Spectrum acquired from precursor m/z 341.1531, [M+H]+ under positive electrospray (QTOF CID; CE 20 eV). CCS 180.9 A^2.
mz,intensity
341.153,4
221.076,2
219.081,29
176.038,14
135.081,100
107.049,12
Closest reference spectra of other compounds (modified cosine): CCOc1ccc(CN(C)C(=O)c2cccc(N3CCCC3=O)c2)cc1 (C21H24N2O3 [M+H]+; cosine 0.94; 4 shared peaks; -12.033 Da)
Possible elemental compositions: C16H24N2O4S (+0.4 ppm), C16H30ClFS2 (-1.0 ppm), C13H25FN2O5S (-2.9 ppm); 57 CHNOPSFCl formulas within 10 ppm
Molecular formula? C16H24N2O4S
Can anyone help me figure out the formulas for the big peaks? 176.038 C6H10NO3S+; 135.081 C9H11O+; 107.049 C7H7O+
Resolved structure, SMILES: O(CC)c1ccc(CN(C)C(=O)NCC2CCS(=O)(=O)C2)cc1
Compound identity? 3-[(1,1-dioxo-1lambda6-thiolan-3-yl)methyl]-1-[(4-ethoxyphenyl)methyl]-1-methylurea
